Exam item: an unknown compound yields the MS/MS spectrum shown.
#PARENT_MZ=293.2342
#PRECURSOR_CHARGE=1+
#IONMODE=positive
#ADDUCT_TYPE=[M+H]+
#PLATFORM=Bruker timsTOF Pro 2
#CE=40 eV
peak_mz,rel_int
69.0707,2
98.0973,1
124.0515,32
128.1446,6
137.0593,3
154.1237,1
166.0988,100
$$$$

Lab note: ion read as [M+H]+, so M = 293.2342 - 1.0073 = 292.2269 Da.
There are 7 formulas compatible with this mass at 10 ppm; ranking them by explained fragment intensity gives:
C16H28N4O +2.1 ppm, 100%
C13H29FN4O2 -1.8 ppm, 6%
C14H33N2O2P -3.6 ppm, 6%
C9H25FN10 +7.4 ppm, 6%
For C16H28N4O, m/z 166.0988 corresponds to C8H12N3O+; C9H25FN10 offers no such fragment.
The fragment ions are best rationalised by C16H28N4O (delta +2.1 ppm, RDBE 5).
Here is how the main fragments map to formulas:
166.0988 C8H12N3O+, loss of C8H17N
128.1446 C8H18N+, loss of C8H11N3O
124.0515 C5H6N3O+, loss of C11H23N
Fragmentation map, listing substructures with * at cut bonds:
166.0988 *C(=O)Nc1cc(CCC)nn1C
128.1446 *N1CCCC(CC)CC1
124.0515 *C(=O)Nc1cc(*)nn1C
Identification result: 4-ethyl-N-(1-methyl-3-propyl-1H-pyrazol-5-yl)azepane-1-carboxamide (C16H28N4O) with SMILES CCCc1cc(NC(=O)N2CCCC(CC)CC2)n(C)n1.
